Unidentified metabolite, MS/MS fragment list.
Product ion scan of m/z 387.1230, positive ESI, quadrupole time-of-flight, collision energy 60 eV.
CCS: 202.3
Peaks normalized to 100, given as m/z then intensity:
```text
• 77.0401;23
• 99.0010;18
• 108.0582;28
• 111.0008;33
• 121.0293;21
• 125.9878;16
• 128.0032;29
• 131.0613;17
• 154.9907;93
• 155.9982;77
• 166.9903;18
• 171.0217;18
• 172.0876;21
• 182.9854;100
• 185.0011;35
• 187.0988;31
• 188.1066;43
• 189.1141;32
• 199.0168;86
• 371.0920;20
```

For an [M+H]+ ion, the uncharged species has mass 387.1230 - 1.0073 = 386.1157 Da.
10 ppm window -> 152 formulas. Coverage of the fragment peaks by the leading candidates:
C16H20ClFN4O4 0.0 ppm, 100%
C15H20FN4O5P +0.5 ppm, 100%
C17H18N6O3S -1.0 ppm, 100%
C14H16F2N6O5 +1.8 ppm, 100%
C19H19ClN4O3 +3.0 ppm, 100%
Fragments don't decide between C19H19ClN4O3 and C17H18N6O3S here. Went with C19H19ClN4O3 (+3.0 ppm, RDBE 12).
Interpretation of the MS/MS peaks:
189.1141 C10H13N4+, loss of C9H7ClO3
185.0011 C8H6ClO3+, loss of C11H14N4
182.9854 C8H4ClO3+, loss of C11H16N4
154.9907 C7H4ClO2+, loss of C12H16N4O
121.0293 C7H5O2+, loss of C12H15ClN4O
111.0008 C6H4Cl+, loss of C13H16N4O3
77.0401 C6H5+, loss of C13H15ClN4O3; phenyl
Substructures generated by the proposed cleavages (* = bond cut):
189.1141 *Nc1cc(-c2n[nH]c(C)n2)ccc1C
All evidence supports C19H19ClN4O3 with the connectivity COc1cc(C(=O)Nc2cc(-c3n[nH]c(C)n3)ccc2C)cc(Cl)c1OC.
